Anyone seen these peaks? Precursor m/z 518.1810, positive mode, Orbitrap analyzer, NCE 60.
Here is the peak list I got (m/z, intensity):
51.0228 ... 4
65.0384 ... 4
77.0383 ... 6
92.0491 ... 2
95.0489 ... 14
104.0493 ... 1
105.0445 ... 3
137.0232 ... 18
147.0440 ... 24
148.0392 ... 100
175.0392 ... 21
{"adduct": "[M+H]+", "formula": "C29H27NO8", "smiles": "O=C(O)CCc1cc(C(=O)c2ccc(OC3CCCC3)cc2O)ccc1OCc1ccc2c(=O)[nH]oc2c1"}
